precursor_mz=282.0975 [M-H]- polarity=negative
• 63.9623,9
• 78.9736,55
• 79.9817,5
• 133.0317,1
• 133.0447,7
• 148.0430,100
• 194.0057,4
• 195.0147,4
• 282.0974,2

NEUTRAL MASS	283.1042
FORMULA	C14H18FNO2S
FRAGMENTS	148.0430 C5H10NO2S-; 78.9736 HNO2S-; 63.9623 O2S-
SMILES	CC1(CS(=O)(=O)NC2CCc3cc(F)ccc32)CC1
NAME	N-(5-fluoro-2,3-dihydro-1H-inden-1-yl)-1-(1-methylcyclopropyl)methanesulfonamide
INSTRUMENT	Bruker timsTOF Pro 2
COLLISION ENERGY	40 eV
CCS	164.3
